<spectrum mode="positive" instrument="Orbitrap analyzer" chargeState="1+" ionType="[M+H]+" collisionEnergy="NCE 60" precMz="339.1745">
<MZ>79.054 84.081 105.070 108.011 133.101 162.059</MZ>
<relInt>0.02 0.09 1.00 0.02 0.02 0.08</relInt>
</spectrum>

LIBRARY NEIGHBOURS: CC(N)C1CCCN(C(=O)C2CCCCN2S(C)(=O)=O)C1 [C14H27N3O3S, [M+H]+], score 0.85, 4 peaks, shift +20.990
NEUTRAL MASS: 338.1664
FORMULA: C17H26N2O3S
FRAGMENTS: 162.059 C6H12NO2S+; 105.070 C8H9+; 84.081 C5H10N+
DIAGNOSTIC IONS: 84.081 = tetrahydropyridinium (piperidine type)
SMILES: CCC(NC(=O)C1CCCN(S(C)(=O)=O)C1)c1ccc(C)cc1
